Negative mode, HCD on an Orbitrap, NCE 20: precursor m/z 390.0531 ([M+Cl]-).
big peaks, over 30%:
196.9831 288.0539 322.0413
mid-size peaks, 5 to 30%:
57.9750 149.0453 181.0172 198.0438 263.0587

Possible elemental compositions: C17H14ClN5O2 (+0.3 ppm), C10H13F4N7OS (-0.4 ppm), C20H15F2NOS (-1.5 ppm), C8H20Cl2FN5O5 (+3.2 ppm), C20H12F3NO2 (+4.7 ppm); 56 CHNOPSFCl formulas within 5 ppm. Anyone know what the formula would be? C17H14ClN5O2. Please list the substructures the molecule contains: alcohol, benzene ring, pyridine, pyrimidine, aryl chloride. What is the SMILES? O=c1c2cnc3nc(-c4ccc(Cl)cc4)nn3c2ccn1CCCO.
